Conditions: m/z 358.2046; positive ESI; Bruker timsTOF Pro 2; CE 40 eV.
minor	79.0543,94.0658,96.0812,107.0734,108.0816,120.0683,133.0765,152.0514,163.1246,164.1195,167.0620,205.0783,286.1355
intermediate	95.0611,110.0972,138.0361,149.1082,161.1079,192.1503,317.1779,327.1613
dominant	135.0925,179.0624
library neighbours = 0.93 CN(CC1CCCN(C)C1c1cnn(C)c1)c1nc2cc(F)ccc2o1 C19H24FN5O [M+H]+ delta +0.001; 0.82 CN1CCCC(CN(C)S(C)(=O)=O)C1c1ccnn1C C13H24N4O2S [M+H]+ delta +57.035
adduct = [M+H]+
formula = C19H24FN5O
precursor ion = C19H25FN5O+
smiles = CN(CC1CCCN(C)C1c1cnn(C)c1)c1nc2c(F)cccc2o1
